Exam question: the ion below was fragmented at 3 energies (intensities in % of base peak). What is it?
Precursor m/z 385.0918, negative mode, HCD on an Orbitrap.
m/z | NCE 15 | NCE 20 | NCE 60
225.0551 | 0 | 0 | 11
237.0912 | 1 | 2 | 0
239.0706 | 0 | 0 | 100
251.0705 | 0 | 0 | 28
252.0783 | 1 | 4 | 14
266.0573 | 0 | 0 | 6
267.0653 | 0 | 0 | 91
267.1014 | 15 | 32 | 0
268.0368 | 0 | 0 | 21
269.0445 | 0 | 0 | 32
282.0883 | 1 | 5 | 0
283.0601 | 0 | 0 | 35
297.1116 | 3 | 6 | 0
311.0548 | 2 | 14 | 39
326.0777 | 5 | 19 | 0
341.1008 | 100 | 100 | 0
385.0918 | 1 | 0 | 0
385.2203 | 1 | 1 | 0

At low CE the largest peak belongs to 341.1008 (C19H17O6-); by high CE, 239.0706 (C15H11O3-) is largest.
1. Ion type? [M-H]-
2. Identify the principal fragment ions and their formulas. 341.1008 C19H17O6-; 326.0777 C18H14O6-; 311.0548 C17H11O6-; 283.0601 C16H11O5-; 269.0445 C15H9O5-; 268.0368 C15H8O5-; 267.1014 C17H15O3-; 267.0653 C16H11O4-
3. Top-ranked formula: C20H18O8
4. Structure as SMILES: COc1cc(-c2ccc(O)cc2)c(OC)c(O)c1C1=CC(=O)OC1CC(=O)O
5. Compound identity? Terphenolide
